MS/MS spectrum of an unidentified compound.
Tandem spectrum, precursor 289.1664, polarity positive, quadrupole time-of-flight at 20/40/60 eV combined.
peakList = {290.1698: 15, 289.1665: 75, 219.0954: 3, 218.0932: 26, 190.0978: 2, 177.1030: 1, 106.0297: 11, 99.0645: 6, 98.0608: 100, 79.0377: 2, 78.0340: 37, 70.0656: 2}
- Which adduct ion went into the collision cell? [M+H]+
- Looking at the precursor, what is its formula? C15H21N4O2+
- Top-ranked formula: C15H20N4O2
- Structure, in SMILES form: O=C(c1ccccn1)N1CCN(C(=O)N2CCCC2)CC1
